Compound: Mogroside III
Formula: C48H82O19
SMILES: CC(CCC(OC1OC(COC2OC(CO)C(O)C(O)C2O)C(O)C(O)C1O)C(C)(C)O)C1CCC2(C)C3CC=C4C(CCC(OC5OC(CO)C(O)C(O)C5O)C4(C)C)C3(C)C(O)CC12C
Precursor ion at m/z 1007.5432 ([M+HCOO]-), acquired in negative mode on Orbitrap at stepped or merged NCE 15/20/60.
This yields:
**5–30 %** 59.0134	83.0135	87.0084	95.0135	97.0290	99.0084	111.0082	119.0345	125.0239	131.0346	161.0450
**> 30 %** 71.0134	73.0290	85.0291	89.0240	101.0240	113.0240	961.5350
